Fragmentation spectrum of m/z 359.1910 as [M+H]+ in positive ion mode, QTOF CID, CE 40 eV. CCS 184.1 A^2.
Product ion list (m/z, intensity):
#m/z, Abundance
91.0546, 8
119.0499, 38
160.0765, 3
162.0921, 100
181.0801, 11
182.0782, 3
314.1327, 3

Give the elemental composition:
C19H26N4OS
Key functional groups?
amide; tertiary amine; aniline nitrogen; benzene ring; piperazine; thiazole
Propose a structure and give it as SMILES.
CCc1cnc(N2CCN(C(=O)c3ccccc3CN(C)C)CC2)s1
